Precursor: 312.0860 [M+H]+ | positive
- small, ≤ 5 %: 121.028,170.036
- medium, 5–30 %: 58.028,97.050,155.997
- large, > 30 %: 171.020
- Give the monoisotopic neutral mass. 311.0785
- Possible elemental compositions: C12H14ClN5O3 (+0.7 ppm), C11H14N5O4P (+1.2 ppm), C9H14F5NO5 (-1.6 ppm), C17H13NO5 (-2.1 ppm), C10H19ClN3O4P (-4.7 ppm); 30 CHNOPSFCl formulas within 5 ppm
- Top-ranked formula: C12H14ClN5O3
- What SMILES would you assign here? COc1cc(CNc2ncn[nH]2)cc(Cl)c1OCC(N)=O
- Which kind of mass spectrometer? Orbitrap ID-X
- CE: 60% (normalized)
